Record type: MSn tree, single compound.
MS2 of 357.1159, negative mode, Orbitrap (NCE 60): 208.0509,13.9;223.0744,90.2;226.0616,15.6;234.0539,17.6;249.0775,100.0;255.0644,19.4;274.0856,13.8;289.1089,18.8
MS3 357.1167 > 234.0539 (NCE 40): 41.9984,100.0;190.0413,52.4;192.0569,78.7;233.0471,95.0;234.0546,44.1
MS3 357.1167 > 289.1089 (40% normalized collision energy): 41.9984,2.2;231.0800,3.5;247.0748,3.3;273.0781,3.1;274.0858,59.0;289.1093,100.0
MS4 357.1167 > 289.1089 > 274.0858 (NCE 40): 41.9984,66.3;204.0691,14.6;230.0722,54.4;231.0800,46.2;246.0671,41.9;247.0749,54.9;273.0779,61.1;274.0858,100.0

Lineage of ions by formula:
C18H15F2N4O2- -(C5H9F2O)-> C13H6N4O-
C18H15F2N4O2- -(CH2F2O)-> C17H13N4O- -(CH3)-> C16H10N4O-
1. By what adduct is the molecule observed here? [M-H]-
2. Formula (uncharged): C18H16F2N4O2
3. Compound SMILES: Cn1c(=O)[nH]c2ncc(-c3cccc(C(=O)NC4(C(F)F)CC4)c3)cc21
